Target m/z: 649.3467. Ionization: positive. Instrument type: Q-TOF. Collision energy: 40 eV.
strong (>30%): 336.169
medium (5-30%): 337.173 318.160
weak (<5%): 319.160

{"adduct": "[2M+Na]+", "neutral_mass": "313.1790", "formula": "C18H23N3O2", "rdbe": "9"}
